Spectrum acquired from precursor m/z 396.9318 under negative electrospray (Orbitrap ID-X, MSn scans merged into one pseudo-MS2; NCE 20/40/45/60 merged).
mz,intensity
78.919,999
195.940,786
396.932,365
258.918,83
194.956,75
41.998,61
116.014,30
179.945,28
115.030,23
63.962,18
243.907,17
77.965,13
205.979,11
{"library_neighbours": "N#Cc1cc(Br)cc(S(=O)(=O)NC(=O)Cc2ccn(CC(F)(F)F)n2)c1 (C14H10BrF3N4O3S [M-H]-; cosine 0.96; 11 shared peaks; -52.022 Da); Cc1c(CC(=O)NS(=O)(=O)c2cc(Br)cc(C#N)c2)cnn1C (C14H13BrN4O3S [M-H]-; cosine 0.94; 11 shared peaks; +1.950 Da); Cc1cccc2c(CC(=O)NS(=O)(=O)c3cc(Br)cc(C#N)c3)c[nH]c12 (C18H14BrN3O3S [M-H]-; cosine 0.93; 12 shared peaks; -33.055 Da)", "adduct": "[M-H]-", "formula": "C14H11BrN2O3S2", "fragments": "258.918 C7H4BrN2O2S-; 78.919 Br-; 41.998 CNO-", "smiles": "c1c(Br)cc(S(=O)(=O)NC(=O)Cc2ccsc2C)cc1C#N"}
